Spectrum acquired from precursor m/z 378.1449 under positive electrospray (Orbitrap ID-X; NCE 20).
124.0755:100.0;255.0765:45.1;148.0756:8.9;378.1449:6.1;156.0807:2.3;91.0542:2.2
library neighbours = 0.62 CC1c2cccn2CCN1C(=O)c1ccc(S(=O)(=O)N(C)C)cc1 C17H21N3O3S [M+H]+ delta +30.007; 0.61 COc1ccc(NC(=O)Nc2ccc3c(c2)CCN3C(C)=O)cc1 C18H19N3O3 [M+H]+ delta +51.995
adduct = [M+H]+
neutral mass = 377.1376
formula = C21H19N3O4
fragments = 255.0765 C14H11N2O3+; 148.0756 C9H10NO+; 124.0755 C7H10NO+
diagnostic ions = 91.0542 = benzyl/tropylium
smiles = CN1C(=O)C(NC(=O)c2cc(Cc3ccccc3)on2)COc2ccccc21
